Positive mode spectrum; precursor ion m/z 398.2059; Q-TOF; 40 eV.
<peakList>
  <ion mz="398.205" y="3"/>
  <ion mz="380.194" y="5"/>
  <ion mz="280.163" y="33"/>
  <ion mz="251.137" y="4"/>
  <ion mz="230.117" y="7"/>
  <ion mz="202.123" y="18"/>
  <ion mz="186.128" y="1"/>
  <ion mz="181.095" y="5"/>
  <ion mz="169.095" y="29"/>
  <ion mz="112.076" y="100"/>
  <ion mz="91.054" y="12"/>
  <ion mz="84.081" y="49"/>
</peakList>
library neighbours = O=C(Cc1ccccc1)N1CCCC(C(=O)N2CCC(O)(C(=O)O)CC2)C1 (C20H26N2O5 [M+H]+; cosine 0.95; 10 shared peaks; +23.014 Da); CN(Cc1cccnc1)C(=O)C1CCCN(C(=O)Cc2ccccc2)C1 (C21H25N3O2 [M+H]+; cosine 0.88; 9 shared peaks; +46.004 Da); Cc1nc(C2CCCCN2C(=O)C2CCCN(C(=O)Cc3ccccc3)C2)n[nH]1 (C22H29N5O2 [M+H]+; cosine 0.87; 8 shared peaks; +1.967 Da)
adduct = [M+H]+
candidate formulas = C14H31N5O6S (-2.2 ppm), C20H26F3N3O2 (+2.3 ppm), C18H25F6N3 (+8.5 ppm); 73 CHNOPSFCl formulas within 10 ppm
formula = C20H26F3N3O2
precursor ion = C20H27F3N3O2+
fragments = 280.163 C12H21F3N3O+, 202.123 C13H16NO+, 169.095 C6H12F3N2+, 112.076 C6H10NO+, 84.081 C5H10N+
name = 2-phenyl-1-{3-[4-(2,2,2-trifluoroethyl)piperazine-1-carbonyl]piperidin-1-yl}ethan-1-one
smiles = c1(CC(=O)N2CCCC(C(=O)N3CCN(CC(F)(F)F)CC3)C2)ccccc1
